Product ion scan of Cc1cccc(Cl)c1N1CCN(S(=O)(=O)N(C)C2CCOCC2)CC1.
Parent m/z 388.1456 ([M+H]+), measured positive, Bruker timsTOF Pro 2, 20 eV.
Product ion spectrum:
strong (>30%): 388.146 [C17H27ClN3O3S+] 211.100 [C11H16ClN2+]
medium (5-30%): 304.089 [C12H19ClN3O2S+] 207.069 [C11H12ClN2+] 85.065 [C5H9O+]
weak (<5%): 302.073 [C12H17ClN3O2S+] 210.092 209.081 168.058 [C9H11ClN+]
Collision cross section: 188.3
